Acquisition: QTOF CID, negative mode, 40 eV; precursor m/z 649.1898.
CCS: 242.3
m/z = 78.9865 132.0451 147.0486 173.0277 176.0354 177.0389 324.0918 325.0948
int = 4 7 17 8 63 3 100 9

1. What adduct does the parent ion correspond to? [2M-H]-
2. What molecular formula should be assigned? C15H19NO5S
3. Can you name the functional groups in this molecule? carboxylic acid, amide, sulfone, benzene ring
4. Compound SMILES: Cc1ccc(NC(=O)CS(=O)(=O)C2CCCC2)cc1C(=O)O
5. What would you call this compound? 5-[2-(cyclopentanesulfonyl)acetamido]-2-methylbenzoic acid
